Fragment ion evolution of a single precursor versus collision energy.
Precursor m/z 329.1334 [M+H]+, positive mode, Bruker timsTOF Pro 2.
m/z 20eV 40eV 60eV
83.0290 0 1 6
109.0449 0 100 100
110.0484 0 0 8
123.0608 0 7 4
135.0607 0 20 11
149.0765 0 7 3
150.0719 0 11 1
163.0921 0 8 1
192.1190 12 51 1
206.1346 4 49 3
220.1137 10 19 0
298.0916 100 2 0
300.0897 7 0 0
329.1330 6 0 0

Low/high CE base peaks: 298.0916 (C14H17FNO3S+) / 109.0449 (C7H6F+).
FORMULA: C15H21FN2O3S
SMILES: CNS(=O)(=O)CC(=O)N1CCC(Cc2ccccc2F)CC1
NAME: 2-{4-[(2-fluorophenyl)methyl]piperidin-1-yl}-N-methyl-2-oxoethane-1-sulfonamide
